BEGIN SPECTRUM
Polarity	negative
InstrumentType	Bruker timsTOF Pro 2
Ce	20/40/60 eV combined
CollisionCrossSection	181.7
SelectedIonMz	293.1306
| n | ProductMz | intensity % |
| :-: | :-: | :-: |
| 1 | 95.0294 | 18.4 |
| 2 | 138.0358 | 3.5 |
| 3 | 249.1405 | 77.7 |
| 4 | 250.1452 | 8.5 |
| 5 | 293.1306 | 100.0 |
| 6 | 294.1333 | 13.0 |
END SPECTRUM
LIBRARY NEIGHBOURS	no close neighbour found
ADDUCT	[M-H]-
FORMULA	C15H19FN2O3
FRAGMENTS	249.1405 C14H18FN2O-, 138.0358 C7H5FNO-, 95.0294 C6H4F-
NEUTRAL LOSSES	CO2 (carbon dioxide) to 249.1405
RDBE	7
GROUPS	carboxylic acid; amide; tertiary amine; benzene ring; aryl fluoride
SMILES	CC(C(=O)O)N1CCCN(C(=O)c2ccc(F)cc2)CC1
